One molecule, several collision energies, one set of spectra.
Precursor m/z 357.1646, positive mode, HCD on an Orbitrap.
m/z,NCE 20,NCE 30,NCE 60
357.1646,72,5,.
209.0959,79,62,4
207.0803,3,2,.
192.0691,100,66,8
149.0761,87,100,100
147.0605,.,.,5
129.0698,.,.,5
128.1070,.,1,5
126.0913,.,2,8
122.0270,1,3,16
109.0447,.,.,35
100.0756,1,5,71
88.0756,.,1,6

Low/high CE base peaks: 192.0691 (C7H14NO3S+) / 149.0761 (C10H10F+).
1. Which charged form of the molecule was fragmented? [M+H]+
2. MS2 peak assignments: 192.0691 C7H14NO3S+; 149.0761 C10H10F+; 122.0270 C3H8NO2S+; 109.0447 C7H6F+; 100.0756 C5H10NO+
3. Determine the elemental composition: C17H25FN2O3S
4. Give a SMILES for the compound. N(C1CCCc2ccc(F)cc21)S(=O)(=O)CCCN1CCOCC1
